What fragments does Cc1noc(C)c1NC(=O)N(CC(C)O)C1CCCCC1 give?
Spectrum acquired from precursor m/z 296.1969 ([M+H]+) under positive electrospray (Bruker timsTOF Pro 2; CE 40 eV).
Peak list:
big peaks [over 30%]: 83.086 [C6H11+],86.061 [C4H8NO+],96.045 [C5H6NO+],102.056 [C4H8NO2+],158.155 [C9H20NO+] | mid-size peaks [5 to 30%]: 72.045 [C3H6NO+],76.077 [C3H10NO+],84.045 [C4H6NO+],95.061 [C5H7N2+],113.072 [C5H9N2O+],140.144 [C9H18N+],184.133 [C10H18NO2+],196.109 [C9H14N3O2+] | small peaks [up to 5%]: 85.075 [C4H9N2+],97.040 [C4H5N2O+],112.053,136.113 [C9H14N+],153.138 [C9H17N2+],154.099 [C7H12N3O+],155.083 [C7H11N2O2+]
Collision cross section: 173.6
